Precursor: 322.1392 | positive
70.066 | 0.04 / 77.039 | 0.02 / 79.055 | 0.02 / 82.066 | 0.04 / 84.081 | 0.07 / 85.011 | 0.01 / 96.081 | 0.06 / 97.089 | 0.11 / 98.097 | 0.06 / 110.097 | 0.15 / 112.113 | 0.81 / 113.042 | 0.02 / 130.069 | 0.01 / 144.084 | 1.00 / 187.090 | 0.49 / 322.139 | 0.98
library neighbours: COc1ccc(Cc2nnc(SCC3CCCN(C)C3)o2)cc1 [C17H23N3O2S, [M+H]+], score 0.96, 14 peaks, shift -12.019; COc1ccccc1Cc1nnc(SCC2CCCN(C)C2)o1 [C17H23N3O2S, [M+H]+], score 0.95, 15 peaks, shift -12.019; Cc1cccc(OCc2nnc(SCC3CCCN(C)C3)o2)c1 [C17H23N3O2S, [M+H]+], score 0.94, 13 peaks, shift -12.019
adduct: [M+H]+
formula: C16H20FN3OS
fragments: 144.084 C7H14NS+, 112.113 C7H14N+, 110.097 C7H12N+, 97.089 C6H11N+, 84.081 C5H10N+
diagnostic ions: 84.081 = tetrahydropyridinium (piperidine type)
smiles: CN1CCCC(CSc2nnc(Cc3ccccc3F)o2)C1
name: 3-[({5-[(2-fluorophenyl)methyl]-1,3,4-oxadiazol-2-yl}sulfanyl)methyl]-1-methylpiperidine
instrument: Bruker timsTOF Pro 2
collision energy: 20/40/60 eV combined
ccs: 177.1
